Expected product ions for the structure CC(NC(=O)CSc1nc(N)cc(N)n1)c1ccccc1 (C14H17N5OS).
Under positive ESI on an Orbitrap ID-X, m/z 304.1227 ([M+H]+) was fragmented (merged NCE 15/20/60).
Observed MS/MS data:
{"mz": [79.054,96.055,105.070,126.012,138.012,155.038,183.033,304.122],
 "intensity": [28,47,319,63,42,494,999,53]}
